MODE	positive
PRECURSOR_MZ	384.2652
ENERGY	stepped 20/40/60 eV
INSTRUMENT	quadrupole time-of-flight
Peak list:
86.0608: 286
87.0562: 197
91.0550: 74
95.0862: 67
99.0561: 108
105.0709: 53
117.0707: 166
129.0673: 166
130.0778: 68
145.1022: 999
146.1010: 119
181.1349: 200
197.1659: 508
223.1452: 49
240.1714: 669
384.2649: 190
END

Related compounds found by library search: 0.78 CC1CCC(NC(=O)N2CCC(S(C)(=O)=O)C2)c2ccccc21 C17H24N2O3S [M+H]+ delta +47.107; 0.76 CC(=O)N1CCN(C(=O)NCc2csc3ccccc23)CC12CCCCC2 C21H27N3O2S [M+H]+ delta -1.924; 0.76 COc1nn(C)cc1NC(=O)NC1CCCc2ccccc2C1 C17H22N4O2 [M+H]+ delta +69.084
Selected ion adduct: [M+H]+
Exact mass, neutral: 383.2573
Neutral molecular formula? C23H33N3O2
Write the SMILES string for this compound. C(=O)(NC1CC(C)(C)c2ccccc21)N1CCN(C(C)=O)C2(CCCCC2)C1
Name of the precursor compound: 1-acetyl-N-(3,3-dimethyl-2,3-dihydro-1H-inden-1-yl)-1,4-diazaspiro[5.5]undecane-4-carboxamide
